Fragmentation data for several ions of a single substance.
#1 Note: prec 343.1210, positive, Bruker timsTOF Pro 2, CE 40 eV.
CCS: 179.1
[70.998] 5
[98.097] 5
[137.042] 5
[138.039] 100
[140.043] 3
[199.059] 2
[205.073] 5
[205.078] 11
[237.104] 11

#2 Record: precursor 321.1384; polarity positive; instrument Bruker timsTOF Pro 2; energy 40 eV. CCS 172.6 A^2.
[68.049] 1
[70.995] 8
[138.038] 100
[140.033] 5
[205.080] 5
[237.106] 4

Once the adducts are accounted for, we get 320.1318 from 343.1210 as [M+Na]+; 320.1311 from 321.1384 as [M+H]+.
- Formula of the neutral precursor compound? C15H20N4O2S
- Which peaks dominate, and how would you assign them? from the [M+Na]+ precursor, 205.078 C9H14N2NaS+; 138.039 C7H8NS+; 98.097 C6H12N+
- Proposed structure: COC1CC(c2nc(C)no2)N(Cc2csc(C3CC3)n2)C1
